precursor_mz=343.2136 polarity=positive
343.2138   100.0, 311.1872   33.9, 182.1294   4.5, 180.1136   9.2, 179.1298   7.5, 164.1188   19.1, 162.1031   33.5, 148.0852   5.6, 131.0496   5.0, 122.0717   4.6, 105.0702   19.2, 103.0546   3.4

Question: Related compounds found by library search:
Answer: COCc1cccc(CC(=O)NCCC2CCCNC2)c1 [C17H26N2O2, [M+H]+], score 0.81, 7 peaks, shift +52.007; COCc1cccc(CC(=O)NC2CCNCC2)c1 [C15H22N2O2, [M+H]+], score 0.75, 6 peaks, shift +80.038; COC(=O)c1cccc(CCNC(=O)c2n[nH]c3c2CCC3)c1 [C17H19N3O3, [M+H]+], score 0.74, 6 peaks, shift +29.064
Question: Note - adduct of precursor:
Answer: [M+H]+
Question: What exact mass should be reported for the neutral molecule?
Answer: 342.2056
Question: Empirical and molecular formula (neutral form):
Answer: C19H26N4O2
Question: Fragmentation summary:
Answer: 311.1872 C18H23N4O+; 179.1298 C9H15N4+; 164.1188 C9H14N3+; 162.1031 C9H12N3+; 105.0702 C8H9+
Question: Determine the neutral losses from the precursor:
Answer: CH4O (methanol) to 311.1872
Question: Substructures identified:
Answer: amide; methoxy; benzene ring
Question: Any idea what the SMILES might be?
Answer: COCc1cccc(CC(=O)NC2CCc3nc(C(C)C)nn3C2)c1
Question: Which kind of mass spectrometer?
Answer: Bruker timsTOF Pro 2
Question: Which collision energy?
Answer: stepped 20/40/60 eV
Question: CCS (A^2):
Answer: 173.2
